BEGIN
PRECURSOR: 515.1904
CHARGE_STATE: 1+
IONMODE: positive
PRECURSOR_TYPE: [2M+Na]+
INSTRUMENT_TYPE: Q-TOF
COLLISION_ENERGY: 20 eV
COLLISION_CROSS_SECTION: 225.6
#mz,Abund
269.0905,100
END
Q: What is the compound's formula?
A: C13H14N2O3
